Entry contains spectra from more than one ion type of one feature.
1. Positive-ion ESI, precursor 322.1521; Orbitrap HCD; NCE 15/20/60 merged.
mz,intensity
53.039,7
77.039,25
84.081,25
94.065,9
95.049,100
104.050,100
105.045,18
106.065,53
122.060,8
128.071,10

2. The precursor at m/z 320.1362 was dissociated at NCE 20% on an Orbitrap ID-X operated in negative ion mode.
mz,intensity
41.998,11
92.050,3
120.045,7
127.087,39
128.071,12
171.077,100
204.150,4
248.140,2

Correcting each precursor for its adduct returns 321.1448 from 322.1521 as [M+H]+; 321.1435 from 320.1362 as [M-H]-.
formula	C14H19N5O4
fragments	from the [M+H]+ precursor, 106.065 C7H8N+; 104.050 C7H6N+; 95.049 C6H7O+; 84.081 C5H10N+; 77.039 C6H5+
smiles	[N-]=[N+]=Nc1ccccc1COC(=O)NCCCCC(N)C(=O)O
